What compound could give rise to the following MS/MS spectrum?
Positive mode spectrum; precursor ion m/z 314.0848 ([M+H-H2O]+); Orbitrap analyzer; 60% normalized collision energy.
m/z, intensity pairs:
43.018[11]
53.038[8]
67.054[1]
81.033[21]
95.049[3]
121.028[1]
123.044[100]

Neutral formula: C17H17NO4S. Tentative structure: Cc1cc(C(=O)NCC(O)(c2ccoc2)c2cccs2)c(C)o1.
